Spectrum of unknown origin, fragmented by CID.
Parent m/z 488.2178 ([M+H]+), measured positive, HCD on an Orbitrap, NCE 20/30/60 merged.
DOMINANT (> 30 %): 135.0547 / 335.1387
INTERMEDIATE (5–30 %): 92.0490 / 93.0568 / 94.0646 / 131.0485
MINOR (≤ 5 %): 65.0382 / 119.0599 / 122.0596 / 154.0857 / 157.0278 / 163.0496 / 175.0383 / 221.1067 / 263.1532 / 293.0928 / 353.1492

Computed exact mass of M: 487.2107
Identify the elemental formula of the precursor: C28H30N3O5+
Peak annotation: 353.1492 C20H21N2O4+, 335.1387 C20H19N2O3+, 135.0547 C7H7N2O+, 94.0646 C6H8N+, 93.0568 C6H7N+, 92.0490 C6H6N+
Peak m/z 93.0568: C6H7N+
m/z 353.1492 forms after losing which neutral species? C8H9NO
Empirical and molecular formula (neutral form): C28H29N3O5
double_bond_equivalents: 16
Notes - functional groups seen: ester, lactam, ketone, methoxy, benzene ring, pyridine
Any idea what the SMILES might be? c1ccc(CN2C(=O)C(=O)C(=C(O)c3c(C)[nH]c(C(=O)OC)c3C)C2c2ccc(C(C)C)cc2)cn1
